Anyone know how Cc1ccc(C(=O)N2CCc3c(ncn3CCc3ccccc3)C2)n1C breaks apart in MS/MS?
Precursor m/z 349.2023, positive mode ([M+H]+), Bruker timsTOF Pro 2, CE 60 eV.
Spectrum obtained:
122.061 100 C7H8NO+
105.070 53 C8H9+
77.039 16 C6H5+
94.065 16 C6H8N+
79.054 14 C6H7+
103.055 12 C8H7+
67.054 5
CCS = 187.1
